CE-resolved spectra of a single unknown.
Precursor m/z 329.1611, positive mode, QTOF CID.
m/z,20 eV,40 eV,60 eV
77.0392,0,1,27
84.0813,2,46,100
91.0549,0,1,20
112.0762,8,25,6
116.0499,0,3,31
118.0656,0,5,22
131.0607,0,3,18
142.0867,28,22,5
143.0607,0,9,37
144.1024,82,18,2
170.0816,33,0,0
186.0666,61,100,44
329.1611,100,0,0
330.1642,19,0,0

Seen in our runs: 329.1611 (C17H21N4O3+) tops the low-energy scan, 84.0813 (C5H10N+) tops the high-energy scan.
Precursor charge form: [M+H]+
What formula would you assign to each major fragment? 186.0666 C10H8N3O+, 170.0816 C8H12NO3+, 144.1024 C7H14NO2+, 143.0607 C9H7N2+, 142.0867 C7H12NO2+, 112.0762 C6H10NO+, 84.0813 C5H10N+, 77.0392 C6H5+
State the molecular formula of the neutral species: C17H20N4O3
Proposed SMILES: COC(=O)C1CCCN(C(=O)Nc2ccn(-c3ccccc3)n2)C1
